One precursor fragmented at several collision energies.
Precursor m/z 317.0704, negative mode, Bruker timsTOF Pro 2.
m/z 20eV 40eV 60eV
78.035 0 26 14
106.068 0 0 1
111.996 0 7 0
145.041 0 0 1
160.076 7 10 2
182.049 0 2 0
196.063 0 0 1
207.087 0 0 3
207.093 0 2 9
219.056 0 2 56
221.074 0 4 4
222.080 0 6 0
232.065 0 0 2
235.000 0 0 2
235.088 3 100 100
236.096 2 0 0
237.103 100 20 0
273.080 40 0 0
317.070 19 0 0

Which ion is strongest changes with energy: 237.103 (C15H13N2O-) at the low end, 235.088 (C15H11N2O-) at the high end.
{"adduct": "[M-H]-", "formula": "C16H15ClN2O3", "name": "2-[4-(3-chloropyridine-4-amido)phenyl]-2-methylpropanoic acid", "smiles": "CC(C)(C(=O)O)c1ccc(NC(=O)c2ccncc2Cl)cc1"}
